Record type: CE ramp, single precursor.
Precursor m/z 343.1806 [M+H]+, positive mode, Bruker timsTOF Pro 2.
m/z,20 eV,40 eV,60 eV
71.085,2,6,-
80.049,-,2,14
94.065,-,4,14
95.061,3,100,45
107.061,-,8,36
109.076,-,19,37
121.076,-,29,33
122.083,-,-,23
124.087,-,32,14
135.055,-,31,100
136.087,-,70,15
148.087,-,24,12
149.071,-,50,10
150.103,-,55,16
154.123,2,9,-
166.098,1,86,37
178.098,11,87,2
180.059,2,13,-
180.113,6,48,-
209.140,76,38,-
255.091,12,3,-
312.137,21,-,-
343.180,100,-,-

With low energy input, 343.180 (C15H27N4O3S+) is the prominent product ion; with high energy input, 135.055 (C7H7N2O+) is.
Product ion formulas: 312.137 C14H22N3O3S+, 255.091 C10H15N4O2S+, 209.140 C10H17N4O+, 180.113 C9H14N3O+, 180.059 C8H10N3S+, 178.098 C9H12N3O+, 166.098 C8H12N3O+, 150.103 C8H12N3+
What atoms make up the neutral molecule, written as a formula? C15H26N4O3S
Assigned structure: CNC(=O)C1CN(S(=O)(=O)CC(C)(C)C)CC1c1cnn(C)c1
State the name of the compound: (3R,4S)-1-(2,2-dimethylpropanesulfonyl)-N-methyl-4-(1-methyl-1H-pyrazol-4-yl)pyrrolidine-3-carboxamide
